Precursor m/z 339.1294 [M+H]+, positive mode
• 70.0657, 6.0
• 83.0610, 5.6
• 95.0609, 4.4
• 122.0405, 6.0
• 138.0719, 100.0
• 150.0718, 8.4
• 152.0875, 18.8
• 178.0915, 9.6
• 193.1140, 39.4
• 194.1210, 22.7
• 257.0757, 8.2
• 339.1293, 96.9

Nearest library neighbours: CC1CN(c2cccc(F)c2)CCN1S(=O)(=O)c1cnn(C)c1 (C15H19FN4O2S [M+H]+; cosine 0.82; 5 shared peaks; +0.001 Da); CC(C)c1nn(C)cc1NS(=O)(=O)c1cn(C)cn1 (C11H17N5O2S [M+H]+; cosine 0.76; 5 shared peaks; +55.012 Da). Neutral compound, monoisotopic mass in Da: 338.1213. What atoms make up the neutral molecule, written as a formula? C15H19FN4O2S. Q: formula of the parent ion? C15H20FN4O2S+. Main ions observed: 193.1140 C11H14FN2+; 152.0875 C9H11FN+; 138.0719 C8H9FN+. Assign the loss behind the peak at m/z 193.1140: C4H6N2O2S. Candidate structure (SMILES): CC1CN(c2cccc(F)c2)CCN1S(=O)(=O)c1cn(C)cn1. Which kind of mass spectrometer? Bruker timsTOF Pro 2. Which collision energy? stepped 20/40/60 eV. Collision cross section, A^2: 170.8.
